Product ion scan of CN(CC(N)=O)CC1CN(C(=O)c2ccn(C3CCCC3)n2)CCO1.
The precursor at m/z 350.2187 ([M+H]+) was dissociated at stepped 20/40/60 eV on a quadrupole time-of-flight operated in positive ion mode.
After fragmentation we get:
70.065 [0.02] = C4H8N+
84.081 [0.05] = C5H10N+
95.024 [0.50] = C4H3N2O+
101.072 [0.02] = C4H9N2O+
127.087 [0.10] = C6H11N2O+
138.067 [0.03] = C6H8N3O+
163.087 [0.29] = C9H11N2O+
206.129 [0.08] = C11H16N3O+
262.156 [0.06] = C14H20N3O2+
305.197 [0.14] = C16H25N4O2+
350.220 [1.00] = C17H28N5O3+
